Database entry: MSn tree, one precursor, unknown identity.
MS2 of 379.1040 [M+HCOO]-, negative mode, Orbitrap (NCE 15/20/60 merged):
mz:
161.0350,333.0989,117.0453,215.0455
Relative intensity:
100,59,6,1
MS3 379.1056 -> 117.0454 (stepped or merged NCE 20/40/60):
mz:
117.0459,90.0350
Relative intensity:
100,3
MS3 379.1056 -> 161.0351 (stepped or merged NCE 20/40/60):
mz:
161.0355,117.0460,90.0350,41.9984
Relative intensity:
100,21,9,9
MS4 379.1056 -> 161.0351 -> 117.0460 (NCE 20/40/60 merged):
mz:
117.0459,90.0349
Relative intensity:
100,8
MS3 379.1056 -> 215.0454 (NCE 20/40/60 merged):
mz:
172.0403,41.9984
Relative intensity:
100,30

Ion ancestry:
C19H15N4O5- -(C12H10N2O5)-> C7H5N2-
C19H15N4O5- -(C11H10N2O3)-> C8H5N2O2- -(CO2)-> C7H5N2-
C19H15N4O5- -(C8H8N2O2)-> C11H7N2O3-
Candidate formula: C18H14N4O3
SMILES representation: CC(NC(=O)Nc1ccc2c(c1)C(=O)NC2=O)c1ccc(C#N)cc1
